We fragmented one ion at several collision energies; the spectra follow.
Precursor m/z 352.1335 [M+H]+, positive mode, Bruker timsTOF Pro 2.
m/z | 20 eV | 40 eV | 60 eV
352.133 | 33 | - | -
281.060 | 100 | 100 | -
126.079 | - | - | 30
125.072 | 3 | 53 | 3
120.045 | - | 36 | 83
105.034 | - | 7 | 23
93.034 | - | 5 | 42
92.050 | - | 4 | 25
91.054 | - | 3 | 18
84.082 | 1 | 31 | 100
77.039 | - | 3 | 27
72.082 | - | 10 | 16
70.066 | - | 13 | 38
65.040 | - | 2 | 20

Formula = C16H21N3O4S
Smiles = CC(C)c1nnc(COc2ccccc2S(=O)(=O)N2CCCC2)o1
Name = 2-(propan-2-yl)-5-{[2-(pyrrolidine-1-sulfonyl)phenoxy]methyl}-1,3,4-oxadiazole
